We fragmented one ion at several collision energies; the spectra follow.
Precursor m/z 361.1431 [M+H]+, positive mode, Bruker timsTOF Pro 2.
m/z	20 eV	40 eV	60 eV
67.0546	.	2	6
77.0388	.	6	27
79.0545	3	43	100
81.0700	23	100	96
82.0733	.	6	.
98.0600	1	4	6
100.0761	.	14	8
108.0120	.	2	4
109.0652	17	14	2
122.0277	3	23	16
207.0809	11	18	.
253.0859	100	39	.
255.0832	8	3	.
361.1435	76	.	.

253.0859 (C8H17N2O5S+) dominates at low energy and 79.0545 (C6H7+) at high energy.
- Formula: C15H24N2O6S
- Structure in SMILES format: CS(=O)(=O)N(CC(=O)O)CC1CN(C(=O)C2CC2C2CC2)CCO1
- Name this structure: 2-{N-[(4-{[1,1'-bi(cyclopropane)]-2-carbonyl}morpholin-2-yl)methyl]methanesulfonamido}acetic acid
